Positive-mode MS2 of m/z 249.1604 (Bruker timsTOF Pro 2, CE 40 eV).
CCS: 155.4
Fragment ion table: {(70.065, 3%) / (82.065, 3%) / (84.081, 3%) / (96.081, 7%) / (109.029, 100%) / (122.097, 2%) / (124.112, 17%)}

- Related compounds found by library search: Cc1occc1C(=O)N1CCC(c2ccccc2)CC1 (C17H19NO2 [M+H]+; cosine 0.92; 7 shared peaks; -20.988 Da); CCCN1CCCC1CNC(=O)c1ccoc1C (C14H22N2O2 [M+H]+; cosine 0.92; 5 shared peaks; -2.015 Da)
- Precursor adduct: [M+H]+
- What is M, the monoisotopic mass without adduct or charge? 248.1525
- Possible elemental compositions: C7H20N8S (-0.2 ppm), C11H21FN2O3 (-2.0 ppm), C14H20N2O2 (+2.6 ppm); 7 CHNOPSFCl formulas within 10 ppm
- Which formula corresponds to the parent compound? C14H20N2O2
- Precursor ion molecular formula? C14H21N2O2+
- Rings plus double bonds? 6
- Give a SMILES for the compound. Cc1occc1C(=O)NC1CCN(C2CC2)CC1
- Which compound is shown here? N-(1-cyclopropylpiperidin-4-yl)-2-methylfuran-3-carboxamide
